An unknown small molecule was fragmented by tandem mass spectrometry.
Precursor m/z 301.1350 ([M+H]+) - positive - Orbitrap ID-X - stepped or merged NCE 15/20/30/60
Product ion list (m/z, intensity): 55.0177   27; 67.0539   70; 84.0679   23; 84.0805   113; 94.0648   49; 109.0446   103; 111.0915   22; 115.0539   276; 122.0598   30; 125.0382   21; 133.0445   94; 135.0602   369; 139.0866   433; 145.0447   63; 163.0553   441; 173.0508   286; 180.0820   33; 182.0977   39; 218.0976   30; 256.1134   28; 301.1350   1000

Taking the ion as [M+H]+, the neutral mass is 301.1350 - 1.0073 = 300.1277 Da.
Mass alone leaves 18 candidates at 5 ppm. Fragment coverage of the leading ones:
C8H19F2N6O2P +0.7 ppm, 95%
C17H17FN2O2 +1.1 ppm, 100%
C7H15F3N8O2 +2.4 ppm, 91%
Most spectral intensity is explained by C17H17FN2O2; it sits at +1.1 ppm with RDBE 10.
Main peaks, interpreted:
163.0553 C10H8FO+, loss of C7H10N2O
145.0447 C10H6F+, loss of C7H12N2O2
139.0866 C7H11N2O+, loss of C10H7FO
135.0602 C9H8F+, loss of C8H10N2O2
133.0445 C9H6F+, loss of C8H12N2O2
115.0539 C9H7+, loss of C8H11FN2O2
109.0446 C7H6F+, loss of C10H12N2O2; fluorobenzyl
Substructures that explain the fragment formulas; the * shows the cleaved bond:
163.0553 *C(=O)C1CC1c1ccc(F)cc1
139.0866 *Nc1noc2c1CCCC2
135.0602 *C1CC1c1ccc(F)cc1
133.0445 *C1CC1c1ccc(F)cc1
The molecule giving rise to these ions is O=C(Nc1noc2c1CCCC2)C1CC1c1ccc(F)cc1 (C17H17FN2O2).
